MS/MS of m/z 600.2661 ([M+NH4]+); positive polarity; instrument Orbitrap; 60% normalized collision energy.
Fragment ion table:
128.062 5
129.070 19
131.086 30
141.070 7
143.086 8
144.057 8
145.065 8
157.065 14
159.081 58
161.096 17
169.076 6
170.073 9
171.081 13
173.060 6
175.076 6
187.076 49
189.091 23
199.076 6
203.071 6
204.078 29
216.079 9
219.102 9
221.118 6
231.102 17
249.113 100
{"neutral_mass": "582.2312", "formula": "C28H38O13", "class": "Lignans, neolignans and related compounds > Lignan glycosides", "np_class": "Shikimates and Phenylpropanoids / Lignans / Arylnaphthalene and aryltetralin lignans", "smiles": "COc1cc(C2c3c(cc(OC)c(O)c3OC)CC(CO)C2COC2OC(CO)C(O)C(O)C2O)cc(OC)c1O", "name": "(-)-Lyoniresinol 9'-O-glucoside"}
